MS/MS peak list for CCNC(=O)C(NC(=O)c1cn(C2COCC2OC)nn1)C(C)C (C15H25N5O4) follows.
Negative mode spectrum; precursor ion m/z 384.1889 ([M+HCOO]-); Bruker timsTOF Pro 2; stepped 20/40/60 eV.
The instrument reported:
strong (>30%): 140.0715 310.1766 338.1831 169.0980 267.1222 239.1396 126.0432
medium (5-30%): 167.1184 139.0879 238.0838
weak (<5%): 97.0162 124.0635
Collision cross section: 191.4
